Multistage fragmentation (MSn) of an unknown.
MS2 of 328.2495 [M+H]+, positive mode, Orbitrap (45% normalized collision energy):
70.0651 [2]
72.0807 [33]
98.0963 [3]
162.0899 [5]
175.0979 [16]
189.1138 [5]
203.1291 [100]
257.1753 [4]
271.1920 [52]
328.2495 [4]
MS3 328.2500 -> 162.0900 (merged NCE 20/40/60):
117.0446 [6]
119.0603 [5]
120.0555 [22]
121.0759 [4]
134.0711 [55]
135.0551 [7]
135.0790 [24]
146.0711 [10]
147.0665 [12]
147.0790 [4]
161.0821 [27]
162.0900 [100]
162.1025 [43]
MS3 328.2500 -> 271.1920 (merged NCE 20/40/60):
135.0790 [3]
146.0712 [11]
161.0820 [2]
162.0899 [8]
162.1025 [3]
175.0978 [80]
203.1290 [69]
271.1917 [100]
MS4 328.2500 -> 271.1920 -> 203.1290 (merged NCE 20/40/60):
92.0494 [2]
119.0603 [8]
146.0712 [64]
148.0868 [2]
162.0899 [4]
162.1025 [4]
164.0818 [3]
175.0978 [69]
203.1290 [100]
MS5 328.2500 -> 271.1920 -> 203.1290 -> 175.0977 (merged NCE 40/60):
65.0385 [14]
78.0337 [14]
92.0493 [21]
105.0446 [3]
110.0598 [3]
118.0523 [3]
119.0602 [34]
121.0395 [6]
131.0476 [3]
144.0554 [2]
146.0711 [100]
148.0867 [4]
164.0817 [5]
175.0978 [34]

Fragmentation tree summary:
C19H30N5+ -(C11H20N)-> C8H10N4+
C19H30N5+ -(C3H7N)-> C16H23N4+ -(C5H8)-> C11H15N4+ -(C2H4)-> C9H11N4+
Question: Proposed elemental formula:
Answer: C19H29N5
Question: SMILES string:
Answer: Cc1c(C)n(C2CCCC2)c2ncnc(N3CCCN(C)CC3)c12
Question: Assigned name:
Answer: 1-{7-cyclopentyl-5,6-dimethyl-7H-pyrrolo[2,3-d]pyrimidin-4-yl}-4-methyl-1,4-diazepane
